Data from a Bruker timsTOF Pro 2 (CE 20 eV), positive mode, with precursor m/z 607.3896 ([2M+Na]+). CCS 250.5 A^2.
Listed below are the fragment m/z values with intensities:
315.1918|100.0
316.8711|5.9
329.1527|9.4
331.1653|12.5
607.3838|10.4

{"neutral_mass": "292.2012", "formula": "C14H24N6O", "rdbe": "6"}
